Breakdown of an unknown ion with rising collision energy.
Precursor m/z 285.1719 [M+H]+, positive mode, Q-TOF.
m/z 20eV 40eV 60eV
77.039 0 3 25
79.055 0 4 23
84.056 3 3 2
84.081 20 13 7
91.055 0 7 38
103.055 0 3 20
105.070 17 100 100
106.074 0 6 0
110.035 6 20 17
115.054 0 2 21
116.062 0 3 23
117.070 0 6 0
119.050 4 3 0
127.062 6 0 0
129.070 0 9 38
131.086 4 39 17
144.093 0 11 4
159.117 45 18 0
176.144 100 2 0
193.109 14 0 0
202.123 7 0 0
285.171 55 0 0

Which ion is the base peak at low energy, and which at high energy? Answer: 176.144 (C12H18N+) and 105.070 (C8H9+), respectively.
Fragments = 193.109 C9H13N4O+, 176.144 C12H18N+, 159.117 C12H15+, 144.093 C11H12+, 131.086 C10H11+, 129.070 C10H9+, 116.062 C9H8+, 115.054 C9H7+
Formula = C16H20N4O
Smiles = Cc1ccc(C2CCCCN2C(=O)Nc2cn[nH]c2)cc1
